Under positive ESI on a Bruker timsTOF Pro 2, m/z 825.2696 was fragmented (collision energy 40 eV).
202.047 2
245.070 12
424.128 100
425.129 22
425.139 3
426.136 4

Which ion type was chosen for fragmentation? [2M+Na]+
From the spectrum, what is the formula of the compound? C20H20FN3O5
Note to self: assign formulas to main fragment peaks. 424.128 C20H20FN3NaO5+
Canonical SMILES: CCC(Oc1ccc(F)cc1)C(=O)Nc1nonc1-c1ccc(OC)c(OC)c1
